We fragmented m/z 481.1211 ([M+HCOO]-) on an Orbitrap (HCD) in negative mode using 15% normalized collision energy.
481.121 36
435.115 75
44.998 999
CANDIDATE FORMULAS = C29H21ClO2 (-0.3 ppm), C21H25ClN2O4S (+1.2 ppm), C14H24F3N2O8P (+1.5 ppm), C21H25ClF4OS (-5.0 ppm); 135 CHNOPSFCl formulas within 5 ppm
FORMULA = C21H25ClN2O4S
FRAGMENTS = 435.115 C21H24ClN2O4S-
CLASS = Benzenoids > Benzene and substituted derivatives
SMILES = COc1ccc(Cl)cc1S(=O)(=O)N1CCC(C(=O)NCCc2ccccc2)CC1
